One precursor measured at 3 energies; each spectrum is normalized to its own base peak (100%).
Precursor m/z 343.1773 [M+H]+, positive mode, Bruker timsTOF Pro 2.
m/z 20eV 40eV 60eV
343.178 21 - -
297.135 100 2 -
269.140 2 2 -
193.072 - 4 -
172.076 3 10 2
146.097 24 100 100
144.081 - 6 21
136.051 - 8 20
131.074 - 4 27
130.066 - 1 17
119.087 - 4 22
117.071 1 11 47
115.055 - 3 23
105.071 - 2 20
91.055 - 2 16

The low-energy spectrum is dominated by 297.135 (C16H17N4O2+), the high-energy spectrum by 146.097 (C10H12N+).
formula	C18H22N4O3
smiles	CCOC(=O)c1cnn(C)c1NC(=O)CN1CCc2ccccc2C1
